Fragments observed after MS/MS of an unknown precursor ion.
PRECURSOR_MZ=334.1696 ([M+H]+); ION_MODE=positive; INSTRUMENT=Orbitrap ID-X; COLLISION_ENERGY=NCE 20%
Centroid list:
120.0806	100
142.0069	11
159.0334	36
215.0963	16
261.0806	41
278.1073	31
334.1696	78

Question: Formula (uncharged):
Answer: C16H23N5OS
Question: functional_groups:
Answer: amide, thioether, benzene ring
Question: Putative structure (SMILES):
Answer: Cc1ccc(CNn2cnnc2SCC(=O)NC(C)(C)C)cc1
